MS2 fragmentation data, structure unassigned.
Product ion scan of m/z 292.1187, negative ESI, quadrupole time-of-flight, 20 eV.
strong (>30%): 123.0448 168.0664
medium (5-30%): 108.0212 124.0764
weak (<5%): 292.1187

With [M-H]- as the ion type, we get M = 292.1187 + 1.0073 = 293.1260.
Elemental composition C15H19NO5 (-1.2 ppm, RDBE 7), picked from 24 formulas within 10 ppm.
Key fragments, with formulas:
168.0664 C8H10NO3-, loss of C7H8O2
124.0764 C7H10NO-, loss of C8H8O4
123.0448 C7H7O2-, loss of C8H11NO3
108.0212 C6H4O2-, loss of C9H14NO3
Fragments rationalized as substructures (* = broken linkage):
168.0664 *CCC(=O)N1CCC(C(=O)O)C1
124.0764 *CCC(=O)N1CCC(*)C1
123.0448 *Oc1ccccc1OC
108.0212 *Oc1ccccc1O*
The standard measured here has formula C15H19NO5 and structure COc1ccccc1OCCC(=O)N1CCC(C(=O)O)C1.
